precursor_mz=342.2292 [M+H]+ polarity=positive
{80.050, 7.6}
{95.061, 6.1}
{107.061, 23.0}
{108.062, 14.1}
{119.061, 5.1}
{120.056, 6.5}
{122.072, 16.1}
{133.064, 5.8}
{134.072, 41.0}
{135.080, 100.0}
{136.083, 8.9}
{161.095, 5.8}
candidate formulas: C19H27N5O (+1.1 ppm), C11H31N7O3S (+3.0 ppm), C16H33F2NO2S (+5.6 ppm); 19 CHNOPSFCl formulas within 10 ppm
formula: C19H27N5O
precursor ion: C19H28N5O+
fragments: 135.080 C9H11O+; 134.072 C7H8N3+; 133.064 C9H9O+; 122.072 C6H8N3+; 120.056 C6H6N3+; 119.061 C7H7N2+; 95.061 C5H7N2+; 80.050 C5H6N+
smiles: COC(C)c1cccc(NCc2cnc(N3CCN(C)CC3)nc2)c1
instrument: Bruker timsTOF Pro 2
collision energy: 60 eV
ccs: 175.9
